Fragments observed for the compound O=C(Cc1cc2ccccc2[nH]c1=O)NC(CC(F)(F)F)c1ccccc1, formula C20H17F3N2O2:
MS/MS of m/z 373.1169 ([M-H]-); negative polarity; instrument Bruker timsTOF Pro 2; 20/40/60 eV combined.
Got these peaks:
373.1171 661 "C20H16F3N2O2-" | 355.1078 49 "C20H14F3N2O-" | 184.0412 217 "C11H6NO2-" | 183.0563 48 "C11H7N2O-" | 158.0615 1000 "C10H8NO-" | 157.0535 52 "C10H7NO-" | 156.0455 23 "C10H6NO-" | 130.0665 83 "C9H8N-"
CCS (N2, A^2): 183.3
